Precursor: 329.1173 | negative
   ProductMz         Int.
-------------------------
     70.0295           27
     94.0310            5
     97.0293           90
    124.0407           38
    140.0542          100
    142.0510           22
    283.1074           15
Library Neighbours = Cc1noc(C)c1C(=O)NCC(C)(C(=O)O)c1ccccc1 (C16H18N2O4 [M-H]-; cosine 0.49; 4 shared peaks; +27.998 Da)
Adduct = [M+HCOO]-
Formula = C13H20N2O3S
Fragments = 142.0510 C6H8NO3-; 140.0542 C7H10NS-; 124.0407 C6H6NO2-; 97.0293 C5H5O2-; 70.0295 C3H4NO-
Groups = amide, alcohol, thiazole
Smiles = CC(C)(C)c1ncc(C(=O)NC2CC(O)C(O)C2)s1
Instrument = Bruker timsTOF Pro 2
Collision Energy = 40 eV
Ccs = 181.6
